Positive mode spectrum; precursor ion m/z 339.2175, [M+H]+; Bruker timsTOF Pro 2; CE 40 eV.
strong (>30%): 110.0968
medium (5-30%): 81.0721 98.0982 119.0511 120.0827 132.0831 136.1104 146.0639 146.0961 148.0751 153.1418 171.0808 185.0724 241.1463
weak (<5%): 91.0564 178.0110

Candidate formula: C20H26N4O. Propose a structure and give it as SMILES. CN1CCCC12CCN(C(=O)c1ccc(Cn3ccnc3)cc1)CC2. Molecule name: 8-{4-[(1H-imidazol-1-yl)methyl]benzoyl}-1-methyl-1,8-diazaspiro[4.5]decane.
